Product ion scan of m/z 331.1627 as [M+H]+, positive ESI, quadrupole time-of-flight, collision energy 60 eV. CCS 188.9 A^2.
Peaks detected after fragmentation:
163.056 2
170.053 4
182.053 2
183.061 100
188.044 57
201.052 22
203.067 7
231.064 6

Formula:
C19H20F2N2O
Tentative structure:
Cc1cc(F)ccc1-c1ccc(C(=O)N2CCC(CN)C2)cc1F
